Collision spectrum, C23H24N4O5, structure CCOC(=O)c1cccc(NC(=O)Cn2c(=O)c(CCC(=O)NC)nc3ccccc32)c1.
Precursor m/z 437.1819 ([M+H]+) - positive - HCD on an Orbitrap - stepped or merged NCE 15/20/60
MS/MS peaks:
[44.049,35][C2H6N+] [98.060,81] [157.076,258][C10H9N2+] [173.071,263][C10H9N2O+] [185.071,62][C11H9N2O+] [213.066,360][C12H9N2O2+] [241.061,235][C13H9N2O3+] [244.108,25][C13H14N3O2+] [272.103,1000][C14H14N3O3+] [406.139,22][C22H20N3O5+] [437.182,23][C23H25N4O5+]
